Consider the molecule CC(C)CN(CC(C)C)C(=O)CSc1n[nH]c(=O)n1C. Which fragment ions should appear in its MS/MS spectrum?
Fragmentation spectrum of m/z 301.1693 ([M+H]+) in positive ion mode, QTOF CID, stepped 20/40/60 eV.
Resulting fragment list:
172.018	100
130.160	40
301.170	23
144.024	20
74.007	12
128.144	8
71.024	5
Collision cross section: 174.3
